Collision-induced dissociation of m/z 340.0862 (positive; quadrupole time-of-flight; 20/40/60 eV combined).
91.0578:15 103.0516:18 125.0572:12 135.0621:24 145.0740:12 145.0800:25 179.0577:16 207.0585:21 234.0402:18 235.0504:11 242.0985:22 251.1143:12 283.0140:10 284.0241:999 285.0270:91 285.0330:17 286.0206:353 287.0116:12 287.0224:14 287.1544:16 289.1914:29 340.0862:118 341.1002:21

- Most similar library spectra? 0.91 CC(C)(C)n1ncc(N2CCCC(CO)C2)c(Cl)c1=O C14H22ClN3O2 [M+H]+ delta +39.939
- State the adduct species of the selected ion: [M+Na]+
- Exact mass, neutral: 317.0965
- Possible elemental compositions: C10H15N5O7 (-0.5 ppm), C13H20ClN3O2S (+1.6 ppm), C10H20FNO7S (+8.0 ppm), C10H24ClN3O2S2 (-9.0 ppm), C9H16N7O4P (-10.0 ppm); 56 CHNOPSFCl formulas within 10 ppm
- Chemical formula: C13H20ClN3O2S
- Elemental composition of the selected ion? C13H20ClN3NaO2S+
- Which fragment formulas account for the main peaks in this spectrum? 284.0241 C9H12ClN3NaO2S+
- 2D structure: CC(C)(C)S(=O)CCNC(=O)c1[nH]nc(C2CC2)c1Cl
